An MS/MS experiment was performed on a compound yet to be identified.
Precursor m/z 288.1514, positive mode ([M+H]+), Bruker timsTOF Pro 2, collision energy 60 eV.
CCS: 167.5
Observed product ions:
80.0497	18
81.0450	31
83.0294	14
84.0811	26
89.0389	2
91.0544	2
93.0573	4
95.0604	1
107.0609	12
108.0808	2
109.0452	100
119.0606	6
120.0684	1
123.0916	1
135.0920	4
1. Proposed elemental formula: C16H18FN3O
2. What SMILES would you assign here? O=C(Cc1ccc(F)cc1)N1CCCCC1c1cn[nH]c1
